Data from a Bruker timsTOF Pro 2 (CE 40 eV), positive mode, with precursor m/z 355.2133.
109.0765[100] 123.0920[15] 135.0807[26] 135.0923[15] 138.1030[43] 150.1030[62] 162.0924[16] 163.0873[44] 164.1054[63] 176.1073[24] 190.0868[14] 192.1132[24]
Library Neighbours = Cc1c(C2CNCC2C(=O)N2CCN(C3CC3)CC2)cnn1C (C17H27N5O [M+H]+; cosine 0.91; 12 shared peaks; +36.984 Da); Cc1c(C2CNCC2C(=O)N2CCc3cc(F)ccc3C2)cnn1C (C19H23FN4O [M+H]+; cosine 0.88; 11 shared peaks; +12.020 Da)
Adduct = [M+H]+
Candidate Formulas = C20H26N4O2 (+1.3 ppm), C18H25F3N4 (+8.2 ppm), C12H27FN6O5 (+9.4 ppm); 39 CHNOPSFCl formulas within 10 ppm
Formula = C20H26N4O2
Fragments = 163.0873 C9H11N2O+; 150.1030 C8H12N3+; 138.1030 C7H12N3+; 135.0807 C9H11O+; 109.0765 C6H9N2+
Smiles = COc1ccc2c(c1)CN(C(=O)C1CNCC1c1cnn(C)c1C)CC2
